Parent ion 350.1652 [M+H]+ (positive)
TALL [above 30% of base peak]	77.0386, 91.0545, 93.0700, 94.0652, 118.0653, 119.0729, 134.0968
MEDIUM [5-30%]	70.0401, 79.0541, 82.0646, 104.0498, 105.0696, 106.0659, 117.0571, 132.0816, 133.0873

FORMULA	C16H23N5O2S
PRECURSOR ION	C16H24N5O2S+
DIAGNOSTIC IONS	77.0386 = phenyl
RDBE	8
SMILES	Cc1ccc(S(=O)(=O)N2CCC(n3cncn3)CC2)cc1N(C)C
INSTRUMENT	Bruker timsTOF Pro 2
COLLISION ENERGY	60 eV
CCS	183.3
